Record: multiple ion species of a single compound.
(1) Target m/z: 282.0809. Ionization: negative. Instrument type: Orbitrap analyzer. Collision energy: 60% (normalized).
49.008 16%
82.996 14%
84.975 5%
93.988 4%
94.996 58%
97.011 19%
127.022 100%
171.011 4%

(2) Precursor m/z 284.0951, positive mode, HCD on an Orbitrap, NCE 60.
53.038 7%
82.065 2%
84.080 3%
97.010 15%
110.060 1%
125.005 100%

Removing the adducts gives 283.0882 from 282.0809 as [M-H]-; 283.0878 from 284.0951 as [M+H]+.
{"formula": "C13H17NO4S", "fragments": "from the [M-H]- precursor, 127.022 C6H7OS-; 97.011 C5H5S-; 94.996 C5H3S-; 82.996 C4H3S-; 49.008 C4H-", "smiles": "COCc1ccsc1C(=O)N1CCCC(C(=O)O)C1"}
